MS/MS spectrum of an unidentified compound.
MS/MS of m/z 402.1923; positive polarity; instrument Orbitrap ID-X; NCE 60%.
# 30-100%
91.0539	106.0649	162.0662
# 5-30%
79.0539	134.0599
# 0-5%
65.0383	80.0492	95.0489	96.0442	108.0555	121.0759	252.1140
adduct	[M+H]+
formula	C23H23N5O2
smiles	Cc1nc2cc[nH]n2c(=O)c1CC(=O)N(Cc1ccccc1)C(C)c1ccccn1
